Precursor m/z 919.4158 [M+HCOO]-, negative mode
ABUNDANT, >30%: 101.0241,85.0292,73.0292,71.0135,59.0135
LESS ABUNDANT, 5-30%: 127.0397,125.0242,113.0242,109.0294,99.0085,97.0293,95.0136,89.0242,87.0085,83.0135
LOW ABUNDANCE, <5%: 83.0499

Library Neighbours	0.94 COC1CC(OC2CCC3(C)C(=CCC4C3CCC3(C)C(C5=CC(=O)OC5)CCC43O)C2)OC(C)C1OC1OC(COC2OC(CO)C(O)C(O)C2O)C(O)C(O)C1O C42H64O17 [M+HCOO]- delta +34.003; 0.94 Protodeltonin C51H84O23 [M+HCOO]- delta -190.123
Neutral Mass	874.4198
Formula	C42H66O19
Precursor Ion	C43H67O21-
Diagnostic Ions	113.0242 = hexuronic-acid or hexose ring fragment, 59.0135 = acetate or sugar cross-ring ion
Smiles	O1CC2(CC1=O)OCC13CCC4C(CCC5CC(OC6OC(C)C(OC7OC(CO)C(OC8OC(CO)C(O)C(O)C8O)C(O)C7O)C(OC)C6O)CCC54C)C1(O)CCC23
Instrument	Orbitrap ID-X
Collision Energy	60% (normalized)
